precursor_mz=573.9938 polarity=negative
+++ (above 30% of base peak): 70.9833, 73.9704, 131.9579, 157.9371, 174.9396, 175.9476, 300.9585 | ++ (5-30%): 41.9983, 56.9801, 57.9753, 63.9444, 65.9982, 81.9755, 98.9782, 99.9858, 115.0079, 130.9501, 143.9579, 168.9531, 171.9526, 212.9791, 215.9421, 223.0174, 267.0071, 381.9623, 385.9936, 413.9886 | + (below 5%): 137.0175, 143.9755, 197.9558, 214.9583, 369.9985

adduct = [M-H]-
neutral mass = 575.0021
formula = C17H17N7O8S4
class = Organoheterocyclic compounds > Lactams > Beta lactams
smiles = COC1(NC(=O)C2SC(=C(C(N)=O)C(=O)O)S2)C(=O)N2C(C(=O)O)=C(CSc3nnnn3C)CSC21
name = cefotetan
instrument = Orbitrap ID-X, MSn scans merged into one pseudo-MS2
collision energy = merged NCE 15/20/40/60
